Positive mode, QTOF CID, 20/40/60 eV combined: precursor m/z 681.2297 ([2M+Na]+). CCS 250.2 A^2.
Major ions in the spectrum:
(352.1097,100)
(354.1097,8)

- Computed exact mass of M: 329.1198
- Which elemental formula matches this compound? C17H19N3O2S
